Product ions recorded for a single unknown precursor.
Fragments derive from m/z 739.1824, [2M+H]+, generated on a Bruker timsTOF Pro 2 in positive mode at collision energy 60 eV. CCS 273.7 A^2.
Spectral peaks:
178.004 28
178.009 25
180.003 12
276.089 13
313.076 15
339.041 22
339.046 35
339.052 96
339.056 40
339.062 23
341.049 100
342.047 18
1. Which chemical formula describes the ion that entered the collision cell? C38H33Cl2N6O6+
2. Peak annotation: 178.004 C9H5ClNO+
3. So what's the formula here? C19H16ClN3O3
4. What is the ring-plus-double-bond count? 13
5. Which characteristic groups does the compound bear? amide; benzene ring; aryl chloride
6. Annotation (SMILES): c1(C)c(NC(=O)c2cc(-c3cccc(Cl)c3)no2)cccc1C(=O)NC
